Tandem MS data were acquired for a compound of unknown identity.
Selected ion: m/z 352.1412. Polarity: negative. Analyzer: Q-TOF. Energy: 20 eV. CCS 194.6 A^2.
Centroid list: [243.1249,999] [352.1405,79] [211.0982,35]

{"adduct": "[M-H]-", "neutral_mass": "353.1488", "precursor_ion": "C18H18N5O3-", "fragments": "243.1249 C13H15N4O-, 211.0982 C12H11N4-", "formula": "C18H19N5O3", "rdbe": "12", "groups": "amide; methoxy; pyridine; pyrrolidine; imidazole", "smiles": "COC1CC(c2nc(-c3cccnc3)c[nH]2)N(C(=O)Cc2ccon2)C1", "name": "1-[(2S,4R)-4-methoxy-2-[4-(pyridin-3-yl)-1H-imidazol-2-yl]pyrrolidin-1-yl]-2-(1,2-oxazol-3-yl)ethan-1-one"}
